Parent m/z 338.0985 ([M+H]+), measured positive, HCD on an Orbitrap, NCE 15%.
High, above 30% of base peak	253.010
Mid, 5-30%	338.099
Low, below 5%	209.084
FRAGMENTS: 253.010 C10H9N2O2S2+
FORMULA: C15H19N3O2S2
RDBE: 8
GROUPS: amide; thioether; thiophene; pyrimidine
SMILES: Cc1cc2c(=O)n(C)c(SCC(=O)NC3CCCC3)nc2s1
